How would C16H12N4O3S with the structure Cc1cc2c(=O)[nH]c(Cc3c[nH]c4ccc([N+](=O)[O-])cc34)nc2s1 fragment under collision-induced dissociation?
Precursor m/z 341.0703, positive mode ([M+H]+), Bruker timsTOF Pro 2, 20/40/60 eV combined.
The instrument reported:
strong (>30%): 152.0168 179.0278 [C8H7N2OS+] 341.0711 [C16H13N4O3S+]
medium (5-30%): 97.0108 124.0220 129.0576 [C9H7N+] 130.0652 [C9H8N+] 139.0091 154.0133 175.0504 [C9H7N2O2+] 294.0700 [C16H12N3OS+] 295.0763 [C16H13N3OS+]
